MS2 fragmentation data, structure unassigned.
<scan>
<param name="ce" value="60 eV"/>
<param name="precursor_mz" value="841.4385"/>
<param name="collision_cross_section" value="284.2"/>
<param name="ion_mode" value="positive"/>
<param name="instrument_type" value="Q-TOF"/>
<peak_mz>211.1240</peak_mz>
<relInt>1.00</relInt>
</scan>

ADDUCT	[2M+H]+
FORMULA	C24H28N4O3
RDBE	13
GROUPS	amide; imide; benzene ring; pyrazole
SMILES	O=C(CN1C(=O)C2CCCCC2C1=O)NC1CCCc2c1cnn2Cc1ccccc1
